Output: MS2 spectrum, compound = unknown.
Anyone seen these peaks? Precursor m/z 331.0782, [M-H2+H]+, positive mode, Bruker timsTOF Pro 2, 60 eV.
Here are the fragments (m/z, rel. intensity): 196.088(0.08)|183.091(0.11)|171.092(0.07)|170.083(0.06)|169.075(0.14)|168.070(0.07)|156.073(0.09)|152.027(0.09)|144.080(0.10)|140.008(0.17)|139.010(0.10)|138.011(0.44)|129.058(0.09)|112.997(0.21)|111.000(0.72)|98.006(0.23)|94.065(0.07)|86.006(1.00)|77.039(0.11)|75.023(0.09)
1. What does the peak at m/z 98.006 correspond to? C4H4NS+
2. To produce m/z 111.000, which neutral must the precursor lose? C10H12N4S
3. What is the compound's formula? C16H17ClN4S
4. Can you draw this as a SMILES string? CC(C)c1c(NCc2nccs2)cnn1-c1ccccc1Cl
